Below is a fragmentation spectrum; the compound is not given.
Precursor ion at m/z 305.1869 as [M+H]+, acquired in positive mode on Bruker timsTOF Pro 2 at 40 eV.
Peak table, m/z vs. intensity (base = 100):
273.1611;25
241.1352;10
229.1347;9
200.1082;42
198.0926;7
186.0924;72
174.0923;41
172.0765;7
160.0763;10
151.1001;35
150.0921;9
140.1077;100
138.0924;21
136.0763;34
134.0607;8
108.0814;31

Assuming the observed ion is [M+H]+, M is 305.1869 - 1.0073 = 304.1796 Da.
Considering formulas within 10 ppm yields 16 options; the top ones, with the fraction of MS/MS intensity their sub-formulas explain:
C17H24N2O3 +3.1 ppm, 96%
C11H25N6O2P +6.5 ppm, 86%
C10H21FN8O2 +8.1 ppm, 91%
The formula C17H24N2O3 best accounts for the observed fragments, at +3.1 ppm and RDBE 7.
The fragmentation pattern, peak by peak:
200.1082 C13H14NO+, loss of C4H11NO2
186.0924 C12H12NO+, loss of C5H13NO2
174.0923 C11H12NO+, loss of C6H13NO2
140.1077 C8H14NO+, loss of C9H11NO2
136.0763 C8H10NO+, loss of C9H15NO2
Formula C17H24N2O3 - structure COC(CN1CCC(c2nc3cccc(C)c3o2)CC1)OC.
